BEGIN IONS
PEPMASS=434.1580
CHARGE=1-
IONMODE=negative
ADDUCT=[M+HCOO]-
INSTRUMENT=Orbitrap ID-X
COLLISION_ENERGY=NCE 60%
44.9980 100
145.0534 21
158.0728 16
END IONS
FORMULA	C20H19N7O2
GROUPS	amide; methoxy; benzene ring; pyridine; imidazole
SMILES	COc1ccc(-n2nnc(C(=O)NCc3ccnc(-n4ccnc4)c3)c2C)cc1
